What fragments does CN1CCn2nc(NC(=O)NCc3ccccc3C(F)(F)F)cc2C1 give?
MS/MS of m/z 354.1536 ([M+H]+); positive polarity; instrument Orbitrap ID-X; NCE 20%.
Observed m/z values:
strong (>30%): 179.0928 [C8H11N4O+] 354.1533 [C16H19F3N5O+]
medium (5-30%): 137.0396 140.0929 [C5H10N5+] 159.0417 [C8H6F3+] 176.0683 [C8H9F3N+]
weak (<5%): 153.1136 [C7H13N4+] 156.0617 [C8H8F2N+] 290.0524 [C14H7F3N3O+] 311.1479
